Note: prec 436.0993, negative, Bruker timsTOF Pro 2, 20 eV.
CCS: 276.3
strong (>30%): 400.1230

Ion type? [M+Cl]-. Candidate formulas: C11H19ClF3N9O2 (-0.8 ppm), C21H21ClFN3O2 (-1.8 ppm), C13H25ClF5N3OS (-7.0 ppm), C22H21F2NO2S (+9.5 ppm); 139 CHNOPSFCl formulas within 10 ppm. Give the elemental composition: C21H21ClFN3O2. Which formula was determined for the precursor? C21H21Cl2FN3O2-. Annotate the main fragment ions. 400.1230 C21H20ClFN3O2-. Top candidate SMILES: O=C(NCCc1c[nH]c2cc(Cl)ccc12)c1cc(F)ccc1N1CCOCC1.
